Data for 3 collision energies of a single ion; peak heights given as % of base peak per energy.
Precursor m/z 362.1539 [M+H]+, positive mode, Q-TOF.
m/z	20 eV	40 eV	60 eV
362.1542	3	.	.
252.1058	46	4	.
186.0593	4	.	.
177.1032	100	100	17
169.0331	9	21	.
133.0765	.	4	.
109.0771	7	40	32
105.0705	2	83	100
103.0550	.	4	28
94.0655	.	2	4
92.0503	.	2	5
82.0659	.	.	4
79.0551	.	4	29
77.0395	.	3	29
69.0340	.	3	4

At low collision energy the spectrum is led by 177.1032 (C10H13N2O+); at high energy, 105.0705 (C8H9+) takes over.
{"fragments": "252.1058 C13H18NO2S+; 177.1032 C10H13N2O+; 169.0331 C8H9O2S+; 109.0771 C6H9N2+; 105.0705 C8H9+; 103.0550 C8H7+; 77.0395 C6H5+", "formula": "C18H23N3O3S", "smiles": "Cc1ccc(S(=O)(=O)NC2(c3noc(C4CC4)n3)CCCC2)cc1C"}
